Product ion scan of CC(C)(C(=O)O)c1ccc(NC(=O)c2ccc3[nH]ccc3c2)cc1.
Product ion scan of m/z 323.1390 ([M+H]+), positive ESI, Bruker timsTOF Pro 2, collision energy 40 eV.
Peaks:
144.045 100 C9H6NO+
116.050 28 C8H6N+
118.066 17 C8H8N+
91.055 4
108.045 2
